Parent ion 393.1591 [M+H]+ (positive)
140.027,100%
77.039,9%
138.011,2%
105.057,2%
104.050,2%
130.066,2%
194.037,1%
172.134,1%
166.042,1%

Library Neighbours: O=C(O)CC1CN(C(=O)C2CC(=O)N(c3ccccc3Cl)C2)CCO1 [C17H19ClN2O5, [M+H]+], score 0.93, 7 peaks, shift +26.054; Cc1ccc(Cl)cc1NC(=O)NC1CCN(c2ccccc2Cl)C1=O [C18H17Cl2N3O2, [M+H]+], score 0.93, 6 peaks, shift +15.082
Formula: C20H25ClN2O4
Diagnostic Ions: 77.039 = phenyl
Groups: amide, lactam, benzene ring, aryl chloride
Smiles: O=C(C1CC(=O)N(c2ccccc2Cl)C1)N1CCOCC2(CCOCC2)C1
Instrument: Bruker timsTOF Pro 2
Collision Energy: 60 eV
Ccs: 192.2
